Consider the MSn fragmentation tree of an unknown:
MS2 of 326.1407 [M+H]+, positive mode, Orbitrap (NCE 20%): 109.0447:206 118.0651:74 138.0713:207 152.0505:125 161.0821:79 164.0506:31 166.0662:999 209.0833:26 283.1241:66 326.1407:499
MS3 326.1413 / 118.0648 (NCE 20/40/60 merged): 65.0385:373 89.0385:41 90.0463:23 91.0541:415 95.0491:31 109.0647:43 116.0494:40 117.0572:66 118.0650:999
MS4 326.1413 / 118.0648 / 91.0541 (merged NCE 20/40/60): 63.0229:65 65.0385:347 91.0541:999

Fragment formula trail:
C17H17FN5O+, minus C9H9FN4O gives C8H8N+, minus CHN gives C7H7+
Identify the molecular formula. C17H16FN5O
Molecular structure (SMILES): Cc1ccc(-c2nnn(CC(=O)N(C)c3ccc(F)cc3)n2)cc1
